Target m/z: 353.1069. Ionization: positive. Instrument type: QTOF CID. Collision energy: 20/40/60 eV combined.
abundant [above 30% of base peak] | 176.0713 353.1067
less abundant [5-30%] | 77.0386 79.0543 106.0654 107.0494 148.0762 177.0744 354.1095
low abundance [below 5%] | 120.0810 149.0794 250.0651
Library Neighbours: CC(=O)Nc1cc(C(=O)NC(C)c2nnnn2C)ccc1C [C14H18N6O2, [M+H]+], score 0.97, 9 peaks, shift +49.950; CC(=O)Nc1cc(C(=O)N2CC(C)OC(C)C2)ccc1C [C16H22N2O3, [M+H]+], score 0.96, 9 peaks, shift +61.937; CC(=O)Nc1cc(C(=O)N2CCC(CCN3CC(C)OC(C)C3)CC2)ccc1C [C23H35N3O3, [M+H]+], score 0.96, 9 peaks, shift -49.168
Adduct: [M+H]+
Formula: C18H16N4O2S
Diagnostic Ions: 77.0386 = phenyl
Smiles: CC(=O)Nc1cc(C(=O)Nc2nc(-c3ccccc3)ns2)ccc1C
